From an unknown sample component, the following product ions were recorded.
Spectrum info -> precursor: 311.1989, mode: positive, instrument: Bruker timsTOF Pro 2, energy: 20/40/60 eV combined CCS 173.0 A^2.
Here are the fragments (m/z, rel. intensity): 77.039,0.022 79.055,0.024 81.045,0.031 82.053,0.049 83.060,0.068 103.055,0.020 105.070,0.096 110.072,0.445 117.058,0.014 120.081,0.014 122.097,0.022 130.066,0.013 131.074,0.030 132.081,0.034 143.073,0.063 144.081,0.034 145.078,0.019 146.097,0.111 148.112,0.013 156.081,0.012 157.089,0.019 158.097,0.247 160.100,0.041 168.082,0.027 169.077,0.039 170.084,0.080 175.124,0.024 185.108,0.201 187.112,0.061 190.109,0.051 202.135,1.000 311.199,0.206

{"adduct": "[M+H]+", "formula": "C17H22N6", "smiles": "Cc1ccc(C)c(-n2ncc(NC(C)c3cnn(C)n3)c2C)c1", "name": "1-(2,5-dimethylphenyl)-5-methyl-N-[1-(2-methyl-2H-1,2,3-triazol-4-yl)ethyl]-1H-pyrazol-4-amine"}
